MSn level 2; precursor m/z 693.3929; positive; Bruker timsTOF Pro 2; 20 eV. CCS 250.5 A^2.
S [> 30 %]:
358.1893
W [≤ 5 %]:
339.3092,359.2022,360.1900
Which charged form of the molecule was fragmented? [2M+Na]+
Which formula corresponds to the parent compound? C18H26FN3O2
In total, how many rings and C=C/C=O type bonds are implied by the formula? 7
